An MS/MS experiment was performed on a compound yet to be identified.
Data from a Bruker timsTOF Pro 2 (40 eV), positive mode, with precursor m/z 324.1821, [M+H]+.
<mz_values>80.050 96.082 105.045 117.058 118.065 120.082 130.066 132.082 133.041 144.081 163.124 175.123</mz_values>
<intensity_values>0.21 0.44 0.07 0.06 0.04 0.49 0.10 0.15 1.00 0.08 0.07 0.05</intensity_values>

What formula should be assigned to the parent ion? C18H22N5O+
Formula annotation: C18H21N5O
RDBE: 11
Annotation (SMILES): CN1CCC(CNC(=O)c2cc(C#N)cn2C)C1c1cccnc1
